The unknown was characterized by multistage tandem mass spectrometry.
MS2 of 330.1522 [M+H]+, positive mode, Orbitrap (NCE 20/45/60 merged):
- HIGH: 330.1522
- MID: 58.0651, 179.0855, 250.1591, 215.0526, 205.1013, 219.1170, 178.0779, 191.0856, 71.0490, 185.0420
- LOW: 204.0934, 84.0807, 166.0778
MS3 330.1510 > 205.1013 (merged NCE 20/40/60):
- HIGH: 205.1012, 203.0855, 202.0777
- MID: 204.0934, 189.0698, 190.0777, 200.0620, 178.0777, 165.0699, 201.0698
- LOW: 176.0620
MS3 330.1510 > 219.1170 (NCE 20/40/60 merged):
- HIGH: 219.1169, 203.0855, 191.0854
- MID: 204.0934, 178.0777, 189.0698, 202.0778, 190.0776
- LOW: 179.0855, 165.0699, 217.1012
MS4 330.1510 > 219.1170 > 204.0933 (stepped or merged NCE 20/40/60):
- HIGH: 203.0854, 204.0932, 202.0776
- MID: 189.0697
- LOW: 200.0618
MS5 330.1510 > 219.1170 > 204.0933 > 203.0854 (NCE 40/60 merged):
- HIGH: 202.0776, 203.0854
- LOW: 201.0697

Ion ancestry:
C19H24NO2S+ -(C3H11NO2S)-> C16H13+
C19H24NO2S+ -(C2H9NO2S)-> C17H15+ -(CH3)-> C16H12+ -(H)-> C16H11+
Neutral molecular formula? C19H23NO2S. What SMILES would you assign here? CN(C)CCCC1c2ccccc2-c2ccccc2CS1(=O)=O. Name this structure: 3-(6,6-dioxido-5,7-dihydrodibenzo[c,e]thiepin-5-yl)-N,N-dimethyl-1-propanamine.
